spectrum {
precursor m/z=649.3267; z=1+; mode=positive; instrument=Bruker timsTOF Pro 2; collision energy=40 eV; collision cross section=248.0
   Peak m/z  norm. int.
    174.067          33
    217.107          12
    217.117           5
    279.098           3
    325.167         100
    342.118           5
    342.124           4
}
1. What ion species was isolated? [2M+H]+
2. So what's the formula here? C18H20N4O2
3. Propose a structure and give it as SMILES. Cc1cccc(OCCNC(=O)c2cnc3cc(C)nn3c2C)c1
